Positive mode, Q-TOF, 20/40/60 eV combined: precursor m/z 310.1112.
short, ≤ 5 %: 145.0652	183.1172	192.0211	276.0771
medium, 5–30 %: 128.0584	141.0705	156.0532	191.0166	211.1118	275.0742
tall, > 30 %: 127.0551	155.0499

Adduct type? [M+NH4]+
Calc. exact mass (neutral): 292.0769
Write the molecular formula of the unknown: C15H16O4S
Total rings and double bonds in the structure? 8
Putative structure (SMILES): CCCC(C(=O)O)S(=O)(=O)c1ccc2ccccc2c1
